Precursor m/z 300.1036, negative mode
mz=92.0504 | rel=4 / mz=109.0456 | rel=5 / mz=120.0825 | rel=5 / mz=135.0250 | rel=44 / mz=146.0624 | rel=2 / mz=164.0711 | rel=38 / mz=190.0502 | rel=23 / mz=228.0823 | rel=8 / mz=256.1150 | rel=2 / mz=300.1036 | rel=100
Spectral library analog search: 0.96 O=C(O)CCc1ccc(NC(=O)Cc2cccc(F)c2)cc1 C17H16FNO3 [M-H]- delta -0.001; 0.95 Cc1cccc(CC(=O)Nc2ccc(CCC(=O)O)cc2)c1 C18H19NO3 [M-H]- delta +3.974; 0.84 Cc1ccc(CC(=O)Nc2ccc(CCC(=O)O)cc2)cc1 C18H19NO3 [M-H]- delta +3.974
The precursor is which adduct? [M-H]-
Calculate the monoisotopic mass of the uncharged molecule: 301.1114
Which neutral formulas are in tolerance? C12H17ClFN5O (+1.0 ppm), C17H16FNO3 (-1.8 ppm), C11H22Cl2FN3O (-5.0 ppm), C17H19NO2S (-9.2 ppm), C8H21FN5O2PS (-9.6 ppm); 41 CHNOPSFCl formulas within 10 ppm
From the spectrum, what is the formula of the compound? C17H16FNO3
Which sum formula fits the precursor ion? C17H15FNO3-
Q: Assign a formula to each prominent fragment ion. 190.0502 C10H8NO3-; 164.0711 C9H10NO2-; 135.0250 C8H4FO-
Assigned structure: O=C(O)CCc1ccc(NC(=O)Cc2ccc(F)cc2)cc1
Instrument: Bruker timsTOF Pro 2
Which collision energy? 20/40/60 eV combined
CCS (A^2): 184.4
